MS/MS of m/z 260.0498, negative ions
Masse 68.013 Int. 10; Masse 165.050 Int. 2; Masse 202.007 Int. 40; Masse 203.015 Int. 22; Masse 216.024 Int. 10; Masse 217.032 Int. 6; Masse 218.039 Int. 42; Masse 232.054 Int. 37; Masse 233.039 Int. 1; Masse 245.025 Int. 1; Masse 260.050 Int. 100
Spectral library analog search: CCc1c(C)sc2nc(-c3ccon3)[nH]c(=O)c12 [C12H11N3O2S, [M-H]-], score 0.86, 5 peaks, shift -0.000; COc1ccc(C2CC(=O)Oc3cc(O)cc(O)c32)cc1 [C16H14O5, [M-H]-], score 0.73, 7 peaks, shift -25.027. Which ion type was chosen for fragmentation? [M-H]-. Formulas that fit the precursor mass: C12H11N3O2S (-0.5 ppm), C10H13FNO4P (+1.7 ppm), C12H8F5N (-2.4 ppm), C14H12ClNO2 (+5.4 ppm), C8H7N9S (+9.8 ppm); 32 CHNOPSFCl formulas within 10 ppm. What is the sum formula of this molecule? C12H11N3O2S. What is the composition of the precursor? C12H10N3O2S-. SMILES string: CC(C)c1csc2nc(-c3ccon3)[nH]c(=O)c12. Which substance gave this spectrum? 2-(1,2-oxazol-3-yl)-5-(propan-2-yl)-3H,4H-thieno[2,3-d]pyrimidin-4-one. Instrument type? Bruker timsTOF Pro 2. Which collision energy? 20/40/60 eV combined. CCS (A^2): 157.9.
